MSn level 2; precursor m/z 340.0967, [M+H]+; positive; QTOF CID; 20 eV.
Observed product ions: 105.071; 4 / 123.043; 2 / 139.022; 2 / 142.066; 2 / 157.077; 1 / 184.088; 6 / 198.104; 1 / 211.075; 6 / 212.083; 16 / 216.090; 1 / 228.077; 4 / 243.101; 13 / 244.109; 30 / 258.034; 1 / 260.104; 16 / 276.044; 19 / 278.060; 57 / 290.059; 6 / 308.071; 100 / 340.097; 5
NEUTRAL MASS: 339.0889
FORMULA: C14H17N3O5S
FRAGMENTS: 308.071 C13H14N3O4S+; 278.060 C12H12N3O3S+; 276.044 C12H10N3O3S+
NEUTRAL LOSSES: CH4O (methanol) to 308.071
SMILES: COCc1cccc(S(=O)(=O)Nc2cc(C(=O)OC)nn2C)c1
NAME: methyl 5-[3-(methoxymethyl)benzenesulfonamido]-1-methyl-1H-pyrazole-3-carboxylate
